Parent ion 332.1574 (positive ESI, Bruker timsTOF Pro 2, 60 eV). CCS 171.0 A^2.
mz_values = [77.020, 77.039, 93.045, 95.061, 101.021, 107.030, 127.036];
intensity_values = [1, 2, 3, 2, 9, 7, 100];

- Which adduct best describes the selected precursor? [M+H]+
- Molecular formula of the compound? C18H19F2N3O
- Interpreted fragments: 127.036 C7H5F2+
- SMILES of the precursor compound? Cc1cnc(C(=O)N(Cc2c(F)cccc2F)C2CCCC2)cn1
